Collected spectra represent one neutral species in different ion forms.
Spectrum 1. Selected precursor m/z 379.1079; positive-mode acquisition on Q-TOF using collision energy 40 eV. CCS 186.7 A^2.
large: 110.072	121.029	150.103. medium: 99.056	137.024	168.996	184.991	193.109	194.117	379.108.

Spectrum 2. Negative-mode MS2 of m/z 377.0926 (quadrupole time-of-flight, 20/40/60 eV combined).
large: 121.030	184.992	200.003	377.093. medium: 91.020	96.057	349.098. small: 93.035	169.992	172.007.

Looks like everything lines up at 378.1006 from 379.1079 as [M+H]+, 378.0999 from 377.0926 as [M-H]- neutral.
Formula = C16H18N4O5S
Fragments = from the [M+H]+ precursor, 184.991 C7H5O4S+, 168.996 C7H5O3S+, 150.103 C8H12N3+, 121.029 C7H5O2+, 110.072 C5H8N3+
Smiles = Cn1nccc1N1CCCC(NS(=O)(=O)c2ccc3c(c2)OCO3)C1=O
